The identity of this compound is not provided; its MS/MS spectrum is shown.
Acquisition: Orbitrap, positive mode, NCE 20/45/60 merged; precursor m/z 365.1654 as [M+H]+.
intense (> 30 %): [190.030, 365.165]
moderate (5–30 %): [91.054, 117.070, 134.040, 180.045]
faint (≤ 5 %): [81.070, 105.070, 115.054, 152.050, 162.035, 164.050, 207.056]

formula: C22H21FN2O2
smiles: CC1C(Cc2ccccc2)CCN1C(=O)c1cc(F)c2[nH]c(=O)ccc2c1
